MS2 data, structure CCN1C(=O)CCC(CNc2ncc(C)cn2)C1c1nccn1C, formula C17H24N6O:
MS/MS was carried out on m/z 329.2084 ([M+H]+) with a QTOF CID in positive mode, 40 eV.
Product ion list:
mz:83.061; h:5 | mz:95.061; h:7 |
mz:110.097; h:4 | mz:121.077; h:20 |
mz:122.072; h:64 | mz:133.077; h:8 |
mz:135.092; h:24 | mz:138.092; h:33 |
mz:163.087; h:100 | mz:175.087; h:4 |
mz:190.135; h:7 | mz:208.145; h:20
